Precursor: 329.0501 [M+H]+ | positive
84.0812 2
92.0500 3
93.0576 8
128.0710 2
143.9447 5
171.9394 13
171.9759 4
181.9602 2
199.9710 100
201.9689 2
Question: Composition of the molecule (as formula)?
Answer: C13H17BrN2O3
Question: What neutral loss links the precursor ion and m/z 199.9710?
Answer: C6H11NO2
Question: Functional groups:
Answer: carboxylic acid; amide; piperidine; aryl bromide
Question: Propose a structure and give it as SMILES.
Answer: C1C(C(=O)O)CCCN1C(=O)c1cc(Br)cn1CC
Question: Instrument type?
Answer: Bruker timsTOF Pro 2
Question: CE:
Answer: 40 eV
Question: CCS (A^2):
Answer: 163.5
